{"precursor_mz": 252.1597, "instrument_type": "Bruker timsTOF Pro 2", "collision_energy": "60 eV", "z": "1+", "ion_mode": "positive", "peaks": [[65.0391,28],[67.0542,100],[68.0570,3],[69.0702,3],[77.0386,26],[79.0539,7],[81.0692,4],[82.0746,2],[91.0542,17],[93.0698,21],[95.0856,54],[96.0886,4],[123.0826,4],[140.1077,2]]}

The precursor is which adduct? [M+H]+. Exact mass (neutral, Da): 251.1521. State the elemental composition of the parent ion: C14H22NO3+. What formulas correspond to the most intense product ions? 95.0856 C7H11+, 67.0542 C5H7+, 65.0391 C5H5+. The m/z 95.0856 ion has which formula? C7H11+. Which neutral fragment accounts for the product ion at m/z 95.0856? C7H11NO3. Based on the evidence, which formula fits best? C14H21NO3. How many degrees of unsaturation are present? 5. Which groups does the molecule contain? carboxylic acid; amide. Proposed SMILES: O=C(NC1CCCCCC1C(=O)O)C1CC=CC1. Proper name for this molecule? 2-(cyclopent-3-ene-1-amido)cycloheptane-1-carboxylic acid.
